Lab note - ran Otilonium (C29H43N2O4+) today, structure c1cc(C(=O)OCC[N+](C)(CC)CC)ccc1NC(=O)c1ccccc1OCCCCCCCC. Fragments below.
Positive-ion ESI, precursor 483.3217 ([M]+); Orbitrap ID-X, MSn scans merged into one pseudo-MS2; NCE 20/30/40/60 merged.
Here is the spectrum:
strong (>30%): 121.0282 [C7H5O2+] 396.2168 [C24H30NO4+] 165.0544
medium (5-30%): 107.0489 [C7H7O+] 483.3213 [C29H43N2O4+] 65.0384 [C5H5+] 119.0489 [C8H7O+] 69.0696 [C5H9+]
